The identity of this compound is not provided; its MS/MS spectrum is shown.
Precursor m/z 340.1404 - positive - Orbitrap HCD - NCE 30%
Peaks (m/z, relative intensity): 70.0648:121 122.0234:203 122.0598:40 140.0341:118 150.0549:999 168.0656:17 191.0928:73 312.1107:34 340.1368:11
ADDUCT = [M+H]+
FORMULA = C17H17N5O3
SMILES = CCOc1ncccc1C(=O)N1CCC(Oc2nccnc2C#N)C1
